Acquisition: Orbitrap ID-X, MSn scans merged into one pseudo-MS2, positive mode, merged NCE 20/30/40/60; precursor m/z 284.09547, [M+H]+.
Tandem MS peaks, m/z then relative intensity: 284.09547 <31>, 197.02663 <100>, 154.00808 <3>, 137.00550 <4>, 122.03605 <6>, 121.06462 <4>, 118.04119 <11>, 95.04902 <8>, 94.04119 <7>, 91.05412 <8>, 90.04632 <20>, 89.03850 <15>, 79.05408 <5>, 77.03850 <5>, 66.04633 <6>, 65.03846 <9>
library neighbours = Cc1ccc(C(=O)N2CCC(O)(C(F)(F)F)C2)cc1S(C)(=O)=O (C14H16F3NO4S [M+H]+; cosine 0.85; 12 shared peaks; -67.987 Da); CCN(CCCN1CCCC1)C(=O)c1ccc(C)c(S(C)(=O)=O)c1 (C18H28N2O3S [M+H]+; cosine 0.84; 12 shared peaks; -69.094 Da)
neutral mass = 283.0878
candidate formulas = C13H17NO4S (+1.3 ppm), C10H18FNO5S (-2.7 ppm), C7H18N5O3PS (+4.9 ppm); 14 CHNOPSFCl formulas within 5 ppm
formula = C13H17NO4S
precursor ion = C13H18NO4S+
fragments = 197.02663 C9H9O3S+, 118.04119 C8H6O+, 91.05412 C7H7+, 90.04632 C7H6+, 89.03850 C7H5+
diagnostic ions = 77.03850 = phenyl
smiles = Cc1ccc(C(=O)NC2CCOC2)cc1S(C)(=O)=O
